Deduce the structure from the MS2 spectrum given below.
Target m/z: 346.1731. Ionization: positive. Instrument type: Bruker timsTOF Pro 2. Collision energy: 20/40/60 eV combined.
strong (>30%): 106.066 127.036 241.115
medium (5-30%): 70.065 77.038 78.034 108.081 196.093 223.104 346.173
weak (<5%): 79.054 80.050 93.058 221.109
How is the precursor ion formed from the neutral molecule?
[M+H]+
Top-ranked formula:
C19H21F2N3O
Record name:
1-[(2,4-difluorophenyl)methyl]-3-{[1-(pyridin-3-yl)ethyl]amino}piperidin-2-one
Identify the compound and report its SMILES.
CC(NC1CCCN(Cc2ccc(F)cc2F)C1=O)c1cccnc1
